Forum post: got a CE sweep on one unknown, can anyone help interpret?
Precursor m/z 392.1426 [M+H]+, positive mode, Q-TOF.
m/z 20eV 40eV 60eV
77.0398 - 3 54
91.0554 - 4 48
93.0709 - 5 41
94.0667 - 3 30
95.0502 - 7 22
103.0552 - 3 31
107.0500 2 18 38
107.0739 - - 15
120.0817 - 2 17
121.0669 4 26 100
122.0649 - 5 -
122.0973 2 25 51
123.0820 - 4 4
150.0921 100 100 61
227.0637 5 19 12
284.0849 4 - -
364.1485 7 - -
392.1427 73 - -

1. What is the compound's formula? C19H19F2N3O4
2. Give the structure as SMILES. COc1cc(-c2noc(CN3CCCc4occc4C3)n2)ccc1OC(F)F
3. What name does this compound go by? 3-[4-(difluoromethoxy)-3-methoxyphenyl]-5-({4H,5H,6H,7H,8H-furo[3,2-c]azepin-5-yl}methyl)-1,2,4-oxadiazole
